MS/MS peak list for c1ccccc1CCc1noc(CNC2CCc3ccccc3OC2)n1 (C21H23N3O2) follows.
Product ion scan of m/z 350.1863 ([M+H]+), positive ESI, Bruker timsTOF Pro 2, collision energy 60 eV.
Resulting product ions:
strong, >30%: 91.0551	117.0706. medium, 5-30%: 77.0393	103.0549	106.0655	107.0499	115.0549	119.0610	119.0865	127.0548	130.0662	132.0576	145.0656	147.0826	160.0760	161.0838	176.1073. weak, <5%: 129.0704	131.0500	146.0599.
Ion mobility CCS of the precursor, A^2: 182.3
